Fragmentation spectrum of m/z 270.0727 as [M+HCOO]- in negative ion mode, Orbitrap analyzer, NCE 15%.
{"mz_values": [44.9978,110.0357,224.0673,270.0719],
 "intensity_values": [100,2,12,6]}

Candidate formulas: C9H11N3O4 (-2.0 ppm), C10H12FN3S (+4.0 ppm), C9H17ClFNS (-4.1 ppm); 4 CHNOPSFCl formulas within 5 ppm
Best-fit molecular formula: C9H11N3O4
Major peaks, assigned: 224.0673 C9H10N3O4-
Can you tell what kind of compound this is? Organic oxygen compounds > Organooxygen compounds > Ethers
Structure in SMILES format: O1C(CO)C(O)C2Oc3nc(=N)ccn3C12
